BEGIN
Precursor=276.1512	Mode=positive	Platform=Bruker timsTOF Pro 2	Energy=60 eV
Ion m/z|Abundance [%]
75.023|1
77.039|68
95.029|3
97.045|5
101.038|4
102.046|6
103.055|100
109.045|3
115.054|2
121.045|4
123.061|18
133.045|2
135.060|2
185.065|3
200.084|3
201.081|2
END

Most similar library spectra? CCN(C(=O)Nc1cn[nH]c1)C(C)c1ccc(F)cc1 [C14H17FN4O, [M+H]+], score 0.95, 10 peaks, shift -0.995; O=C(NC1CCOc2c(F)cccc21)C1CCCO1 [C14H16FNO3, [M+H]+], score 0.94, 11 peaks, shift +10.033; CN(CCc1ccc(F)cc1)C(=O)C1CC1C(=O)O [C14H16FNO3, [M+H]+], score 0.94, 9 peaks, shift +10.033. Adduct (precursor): [M+H]+. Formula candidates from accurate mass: C15H18FN3O (+1.9 ppm), C13H23FNO2P (-4.1 ppm), C9H20F3N3O3 (-6.4 ppm); 12 CHNOPSFCl formulas within 10 ppm. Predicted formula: C15H18FN3O. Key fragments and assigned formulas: 123.061 C8H8F+; 103.055 C8H7+; 77.039 C6H5+. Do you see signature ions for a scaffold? 109.045 = fluorobenzyl; 77.039 = phenyl. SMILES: Cc1nnc(CN(CCc2cccc(F)c2)C2CC2)o1.
